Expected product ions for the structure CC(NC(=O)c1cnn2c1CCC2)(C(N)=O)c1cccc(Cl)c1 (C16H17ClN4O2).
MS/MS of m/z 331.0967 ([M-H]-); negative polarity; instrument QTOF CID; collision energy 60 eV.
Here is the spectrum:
Strong (over 30%): 107.062 [C6H7N2-]
Medium (5 to 30%): 79.030 [C4H3N2-], 105.046 [C6H5N2-]
Weak (up to 5%): 65.015 [C3HN2-], 144.047 [C9H6NO-]
